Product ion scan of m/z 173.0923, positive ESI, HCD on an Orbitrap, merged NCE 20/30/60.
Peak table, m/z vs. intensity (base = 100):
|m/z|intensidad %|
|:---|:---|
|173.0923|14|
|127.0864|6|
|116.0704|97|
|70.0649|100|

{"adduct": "[M+H]+", "neutral_mass": "172.0848", "candidate_formulas": "C7H12N2O3 (+1.3 ppm)", "formula": "C7H12N2O3", "fragments": "127.0864 C6H11N2O+; 116.0704 C5H10NO2+; 70.0649 C4H8N+", "neutral_losses": "CH2O2 (formic acid (or H2O + CO)) to 127.0864", "diagnostic_ions": "70.0649 = pyrrolinium (proline/pyrrolidine immonium)", "class": "Carboxylic acids and derivatives / Amino acids, peptides, and analogues", "np_class": "Amino acids and Peptides / Small peptides", "smiles": "NCC(=O)N1CCCC1C(=O)O", "name": "Glycyl-L-proline"}
